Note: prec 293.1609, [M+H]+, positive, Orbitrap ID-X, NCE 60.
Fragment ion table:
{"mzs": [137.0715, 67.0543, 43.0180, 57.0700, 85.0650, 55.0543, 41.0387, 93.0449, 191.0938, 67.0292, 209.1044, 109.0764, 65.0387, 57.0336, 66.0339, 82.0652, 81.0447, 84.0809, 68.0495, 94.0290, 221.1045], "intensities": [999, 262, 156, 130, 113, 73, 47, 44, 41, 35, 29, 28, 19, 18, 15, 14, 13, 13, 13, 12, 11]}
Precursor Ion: C14H21N4O3+
Fragments: 85.0650 C5H9O+; 67.0543 C5H7+; 57.0700 C4H9+; 55.0543 C4H7+; 43.0180 C2H3O+; 41.0387 C3H5+
Diagnostic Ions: 57.0700 = butyl cation
Formula: C14H20N4O3
Rdbe: 7
Smiles: O=C(NCC1CCCO1)c1cc(N2CCOCC2)ncn1
